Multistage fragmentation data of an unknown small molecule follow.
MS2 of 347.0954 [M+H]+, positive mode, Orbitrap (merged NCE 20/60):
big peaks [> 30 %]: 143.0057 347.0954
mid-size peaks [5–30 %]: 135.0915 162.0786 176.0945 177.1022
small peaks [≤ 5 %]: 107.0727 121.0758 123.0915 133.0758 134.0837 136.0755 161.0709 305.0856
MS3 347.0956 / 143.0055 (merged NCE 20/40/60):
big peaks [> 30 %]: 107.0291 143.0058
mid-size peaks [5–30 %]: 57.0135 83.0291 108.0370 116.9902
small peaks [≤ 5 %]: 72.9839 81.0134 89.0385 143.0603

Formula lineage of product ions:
C18H17ClFN2O2+, minus C11H12N2O2 gives C7H5ClF+
- what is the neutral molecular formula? C18H16ClFN2O2
- Resolved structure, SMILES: CN1C(=O)CCc2cc(NC(=O)Cc3c(F)cccc3Cl)ccc21
- Identified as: 2-(2-CHLORO-6-FLUOROPHENYL)-N-(1-METHYL-2-OXO-1,2,3,4-TETRAHYDROQUINOLIN-6-YL)ACETAMIDE
